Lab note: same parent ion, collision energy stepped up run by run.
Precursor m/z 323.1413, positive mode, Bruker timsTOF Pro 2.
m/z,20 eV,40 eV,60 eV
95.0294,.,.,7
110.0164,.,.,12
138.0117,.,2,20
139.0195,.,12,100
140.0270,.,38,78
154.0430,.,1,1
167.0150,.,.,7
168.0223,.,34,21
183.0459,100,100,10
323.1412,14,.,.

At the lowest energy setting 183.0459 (C9H8FO3+) is the base peak; at the highest, 139.0195 (C7H4FO2+) is.
Which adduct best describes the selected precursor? [M+H]+
Major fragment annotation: 183.0459 C9H8FO3+; 140.0270 C7H5FO2+; 139.0195 C7H4FO2+; 138.0117 C7H3FO2+; 110.0164 C6H3FO+
Candidate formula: C16H19FN2O4
Structural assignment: C12CCCN(C(=O)c3c(F)ccc(OC)c3OC)C1CNC2=O
